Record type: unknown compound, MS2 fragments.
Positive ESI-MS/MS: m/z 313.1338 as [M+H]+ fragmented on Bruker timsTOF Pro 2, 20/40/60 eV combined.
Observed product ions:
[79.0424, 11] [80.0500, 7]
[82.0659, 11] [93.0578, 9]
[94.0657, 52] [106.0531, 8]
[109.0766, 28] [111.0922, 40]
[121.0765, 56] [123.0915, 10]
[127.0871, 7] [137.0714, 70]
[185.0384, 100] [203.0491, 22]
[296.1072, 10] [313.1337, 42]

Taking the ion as [M+H]+, the neutral mass is 313.1338 - 1.0073 = 312.1265 Da.
Elemental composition C13H20N4O3S (+2.9 ppm, RDBE 6), picked from 40 formulas within 10 ppm.
Fragment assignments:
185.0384 C7H9N2O2S+, loss of C6H12N2O
121.0765 C7H9N2+, loss of C6H12N2O3S
111.0922 C6H11N2+, loss of C7H10N2O3S
109.0766 C6H9N2+, loss of C7H12N2O3S
94.0657 C6H8N+, loss of C7H13N3O3S
82.0659 C5H8N+, loss of C8H13N3O3S
79.0424 C5H5N+, loss of C8H16N3O3S
Identified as 2-(1-{[6-(dimethylamino)pyridin-3-yl]sulfonyl}pyrrolidin-3-yl)acetamide (C13H20N4O3S); SMILES: CN(C)c1ccc(S(=O)(=O)N2CCC(CC(N)=O)C2)cn1
